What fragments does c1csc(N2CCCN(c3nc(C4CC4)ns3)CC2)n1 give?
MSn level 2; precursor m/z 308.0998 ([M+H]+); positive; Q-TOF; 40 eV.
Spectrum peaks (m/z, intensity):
strong (>30%): 113.017 [C4H5N2S+] 115.033 [C4H7N2S+] 127.033 [C5H7N2S+] 139.033 [C6H7N2S+] 141.049 [C6H9N2S+] 154.043 [C6H8N3S+] 182.075 [C8H12N3S+]
medium (5-30%): 86.006 [C3H4NS+] 100.022 101.017 [C3H5N2S+] 111.001 [C4H3N2S+] 167.065 [C8H11N2S+] 168.062 180.059 [C8H10N3S+] 209.086 [C9H13N4S+] 308.099 [C13H18N5S2+]
CCS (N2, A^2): 160.6
